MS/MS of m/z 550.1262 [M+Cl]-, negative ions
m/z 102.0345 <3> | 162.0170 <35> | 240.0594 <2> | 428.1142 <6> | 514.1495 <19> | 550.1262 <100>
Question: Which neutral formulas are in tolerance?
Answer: C31H27F2NS2 (+2.9 ppm), C27H25ClF3N3O2 (-3.8 ppm), C23H31Cl2N3O6 (-4.3 ppm); 207 CHNOPSFCl formulas within 5 ppm
Question: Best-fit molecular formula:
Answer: C27H25ClF3N3O2
Question: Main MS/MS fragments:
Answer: 514.1495 C27H24ClF3N3O2-; 162.0170 C6H3F3NO-; 102.0345 C7H4N-
Question: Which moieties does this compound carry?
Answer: amide; nitrile; benzene ring; pyridine; trifluoromethyl; aryl chloride
Question: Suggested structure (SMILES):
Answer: C(C)(C)(Oc1ccc(C(F)(F)F)cn1)C(=O)NC(C)C(Cc1ccc(Cl)cc1)c1cccc(C#N)c1
Question: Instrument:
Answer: Orbitrap ID-X
Question: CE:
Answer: merged NCE 15/20/30/60
